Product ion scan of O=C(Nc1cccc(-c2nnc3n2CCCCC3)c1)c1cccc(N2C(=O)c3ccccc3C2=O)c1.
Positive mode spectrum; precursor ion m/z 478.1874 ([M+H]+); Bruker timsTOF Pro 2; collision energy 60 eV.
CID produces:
222.0557:100[C14H8NO2+] 250.0507:94[C15H8NO3+] 224.0700:13[C14H10NO2+] 478.1879:11[C28H24N5O3+] 194.0608:7[C13H8NO+] 166.0657:6[C12H8N+] 368.1039:4 212.1183:4[C13H14N3+] 423.1344:3[C24H17N5O3+] 436.1403:3[C25H18N5O3+] 255.1245:2[C14H15N4O+] 228.1367:2 460.1773:2[C28H22N5O2+]
Ion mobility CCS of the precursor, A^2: 221.4
